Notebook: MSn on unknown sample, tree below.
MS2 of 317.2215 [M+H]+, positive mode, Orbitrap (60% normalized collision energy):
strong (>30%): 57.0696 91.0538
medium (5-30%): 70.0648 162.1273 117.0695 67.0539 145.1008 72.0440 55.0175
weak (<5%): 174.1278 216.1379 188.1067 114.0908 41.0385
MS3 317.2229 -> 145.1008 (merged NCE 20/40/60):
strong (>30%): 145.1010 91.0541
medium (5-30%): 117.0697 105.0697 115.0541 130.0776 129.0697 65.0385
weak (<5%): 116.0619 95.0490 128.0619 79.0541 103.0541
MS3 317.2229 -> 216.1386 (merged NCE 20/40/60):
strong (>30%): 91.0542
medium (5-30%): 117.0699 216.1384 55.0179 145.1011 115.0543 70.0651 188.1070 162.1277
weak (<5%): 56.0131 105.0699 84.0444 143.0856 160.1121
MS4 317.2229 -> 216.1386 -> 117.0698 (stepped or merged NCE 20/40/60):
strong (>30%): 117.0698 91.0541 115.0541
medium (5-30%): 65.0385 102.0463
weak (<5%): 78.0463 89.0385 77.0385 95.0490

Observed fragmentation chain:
C19H29N2O2+ -(C8H16N2O2)-> C11H13+
C19H29N2O2+ -(C5H11NO)-> C14H18NO+ -(C5H9NO)-> C9H9+
Neutral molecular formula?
C19H28N2O2
Which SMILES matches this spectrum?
C(CNC(=O)C(C)(C)C)C(=O)N1CCCC1Cc1ccccc1
